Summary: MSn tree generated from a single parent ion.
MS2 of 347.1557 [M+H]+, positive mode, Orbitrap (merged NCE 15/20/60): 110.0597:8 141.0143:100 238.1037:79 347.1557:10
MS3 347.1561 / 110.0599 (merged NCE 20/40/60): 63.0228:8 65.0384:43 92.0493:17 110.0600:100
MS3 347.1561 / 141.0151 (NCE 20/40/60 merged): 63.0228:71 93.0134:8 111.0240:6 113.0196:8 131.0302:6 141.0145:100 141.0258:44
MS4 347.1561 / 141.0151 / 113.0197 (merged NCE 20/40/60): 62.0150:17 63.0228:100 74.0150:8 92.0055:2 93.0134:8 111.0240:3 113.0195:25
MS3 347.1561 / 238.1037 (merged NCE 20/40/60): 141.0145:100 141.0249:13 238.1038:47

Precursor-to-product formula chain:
C19H21F2N2O2+, minus C13H13F2NO gives C6H8NO+
C19H21F2N2O2+, minus C12H18N2O gives C7H3F2O+, minus CO gives C6H3F2+
C19H21F2N2O2+, minus C6H7NO gives C13H14F2NO+
1. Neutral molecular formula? C19H20F2N2O2
2. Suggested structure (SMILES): Fc1cccc(F)c1C(=O)N1CCC(COc2ncccc2C)CC1
